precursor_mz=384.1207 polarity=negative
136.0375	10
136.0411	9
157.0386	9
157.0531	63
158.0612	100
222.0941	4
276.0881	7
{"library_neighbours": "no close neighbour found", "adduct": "[M+HCOO]-", "formula": "C18H17N3O4", "fragments": "158.0612 C10H8NO-; 157.0531 C10H7NO-; 136.0411 C7H6NO2-", "groups": "amide; lactam; nitro; benzene ring", "smiles": "Cc1cc([N+](=O)[O-])ccc1C(=O)NC(C)c1ccc2c(c1)CC(=O)N2", "name": "2-methyl-4-nitro-N-[1-(2-oxo-2,3-dihydro-1H-indol-5-yl)ethyl]benzamide", "instrument": "Bruker timsTOF Pro 2", "collision_energy": "60 eV", "ccs": "263.0"}
